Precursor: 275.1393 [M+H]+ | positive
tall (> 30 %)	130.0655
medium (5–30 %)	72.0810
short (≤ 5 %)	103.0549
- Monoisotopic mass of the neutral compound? 274.1317
- Possible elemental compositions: C15H18N2O3 (+1.0 ppm), C9H19N6O2P (+4.8 ppm), C10H18F4N2O2 (+5.8 ppm), C9H20F2N2O5 (-7.3 ppm), C15H18F4 (-8.9 ppm); 19 CHNOPSFCl formulas within 10 ppm
- Elemental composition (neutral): C15H18N2O3
- Ontology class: Organic acids and derivatives / Carboxylic acids and derivatives
- Classify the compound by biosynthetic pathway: Amino acids and Peptides > Small peptides
- What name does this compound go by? 2-[2-(1H-indol-3-yl)acetamido]-3-methylbutanoic acid
- Please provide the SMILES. CC(C)C(NC(=O)Cc1c[nH]c2ccccc12)C(=O)O
- Natural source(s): Solanum lycopersicum
- Which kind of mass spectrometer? Bruker timsTOF Pro 2
- Collision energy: 40 eV
- Collision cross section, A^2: 162.2
